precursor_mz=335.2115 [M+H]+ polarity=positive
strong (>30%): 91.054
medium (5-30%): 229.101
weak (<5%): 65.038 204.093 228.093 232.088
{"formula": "C22H26N2O", "fragments": "229.101 C18H13+, 228.093 C18H12+, 91.054 C7H7+", "groups": "secondary amine; tertiary amine; benzene ring", "smiles": "C(Oc1ccc2ccccc2c1CNCCN(C)C)c1ccccc1", "instrument": "Orbitrap ID-X", "collision_energy": "60% (normalized)"}
